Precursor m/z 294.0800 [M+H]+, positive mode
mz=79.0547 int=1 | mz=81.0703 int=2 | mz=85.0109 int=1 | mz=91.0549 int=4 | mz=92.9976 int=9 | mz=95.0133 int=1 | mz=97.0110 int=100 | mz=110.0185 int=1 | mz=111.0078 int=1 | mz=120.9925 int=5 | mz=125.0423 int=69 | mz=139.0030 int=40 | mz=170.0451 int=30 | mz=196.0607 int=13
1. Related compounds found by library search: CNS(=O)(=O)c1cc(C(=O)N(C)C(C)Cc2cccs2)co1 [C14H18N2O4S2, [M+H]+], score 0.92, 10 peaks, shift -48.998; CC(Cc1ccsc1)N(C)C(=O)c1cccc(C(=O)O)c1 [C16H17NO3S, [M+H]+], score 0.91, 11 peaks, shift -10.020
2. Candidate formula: C14H15NO4S
3. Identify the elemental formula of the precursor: C14H16NO4S+
4. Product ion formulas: 139.0030 C6H3O4+; 125.0423 C7H9S+; 97.0110 C5H5S+
5. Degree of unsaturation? 8
6. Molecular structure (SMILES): CC(Cc1ccsc1)N(C)C(=O)c1cc(C(=O)O)co1
7. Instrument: Bruker timsTOF Pro 2
8. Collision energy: stepped 20/40/60 eV
